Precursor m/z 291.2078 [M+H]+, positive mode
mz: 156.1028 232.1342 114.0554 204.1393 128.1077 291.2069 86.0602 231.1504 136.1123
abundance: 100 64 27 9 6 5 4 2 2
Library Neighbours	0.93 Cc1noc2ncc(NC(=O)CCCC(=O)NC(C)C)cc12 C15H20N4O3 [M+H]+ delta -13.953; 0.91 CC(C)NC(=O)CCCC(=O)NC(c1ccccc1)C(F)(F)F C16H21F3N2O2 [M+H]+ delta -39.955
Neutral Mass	290.1994
Candidate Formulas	C14H27FN2O3 (-0.2 ppm), C17H26N2O2 (+3.8 ppm), C14H30N2O2S (-7.8 ppm), C12H24F2N6 (-8.7 ppm), C10H23FN8O (+9.1 ppm); 9 CHNOPSFCl formulas within 10 ppm
Formula	C17H26N2O2
Precursor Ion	C17H27N2O2+
Fragments	232.1342 C14H18NO2+, 204.1393 C13H18NO+, 156.1028 C8H14NO2+, 128.1077 C7H14NO+, 114.0554 C5H8NO2+
Smiles	Cc1cc(C)cc(N(C)C(=O)CCCC(=O)NC(C)C)c1
Name	N'-(3,5-dimethylphenyl)-N'-methyl-N-(propan-2-yl)pentanediamide
Instrument	Bruker timsTOF Pro 2
Collision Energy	20 eV
Ccs	178.0
